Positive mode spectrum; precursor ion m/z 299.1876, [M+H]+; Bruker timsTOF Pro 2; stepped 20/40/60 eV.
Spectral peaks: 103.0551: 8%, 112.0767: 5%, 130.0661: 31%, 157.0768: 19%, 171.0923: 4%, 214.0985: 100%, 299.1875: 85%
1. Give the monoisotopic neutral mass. 298.1794
2. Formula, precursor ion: C17H23N4O+
3. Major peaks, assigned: 214.0985 C12H12N3O+, 171.0923 C11H11N2+, 157.0768 C10H9N2+, 112.0767 C6H10NO+
4. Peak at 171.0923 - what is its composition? C11H11N2+
5. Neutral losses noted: C5H11N (piperidine) to 214.0985
6. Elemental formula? C17H22N4O
7. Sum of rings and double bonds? 9
8. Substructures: urea; benzene ring; piperidine; imidazole
9. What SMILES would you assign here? Cc1nccn1-c1ccccc1CNC(=O)N1CCCCC1
10. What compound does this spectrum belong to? N-{[2-(2-methyl-1H-imidazol-1-yl)phenyl]methyl}piperidine-1-carboxamide
